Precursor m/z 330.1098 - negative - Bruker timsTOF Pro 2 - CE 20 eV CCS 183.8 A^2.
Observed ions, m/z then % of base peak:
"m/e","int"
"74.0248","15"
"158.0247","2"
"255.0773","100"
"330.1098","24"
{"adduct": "[M-H]-", "formula": "C16H17N3O5", "neutral_losses": "C2H5NO2 (glycine) to 255.0773", "rdbe": "10", "smiles": "Cc1nc(C)c(C(=O)Nc2ccc(CC(=O)NCC(=O)O)cc2)o1"}
